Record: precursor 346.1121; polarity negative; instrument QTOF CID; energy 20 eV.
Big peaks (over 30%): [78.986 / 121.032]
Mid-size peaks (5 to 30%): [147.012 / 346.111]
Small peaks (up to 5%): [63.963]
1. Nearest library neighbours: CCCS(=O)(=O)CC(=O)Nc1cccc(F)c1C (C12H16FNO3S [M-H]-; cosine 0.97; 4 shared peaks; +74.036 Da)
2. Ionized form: [M-H]-
3. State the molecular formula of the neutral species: C18H21NO4S
4. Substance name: N-[4-(4-methylphenoxy)phenyl]-2-(propane-1-sulfonyl)acetamide
5. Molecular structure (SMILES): CCCS(=O)(=O)CC(=O)Nc1ccc(Oc2ccc(C)cc2)cc1
